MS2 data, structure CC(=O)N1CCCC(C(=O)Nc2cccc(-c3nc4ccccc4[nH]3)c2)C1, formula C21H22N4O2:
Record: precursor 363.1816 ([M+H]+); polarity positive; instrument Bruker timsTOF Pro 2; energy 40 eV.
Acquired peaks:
56.9954   0.09 | 112.0736   1.00 | 299.1715   0.09 | 305.1456   0.89
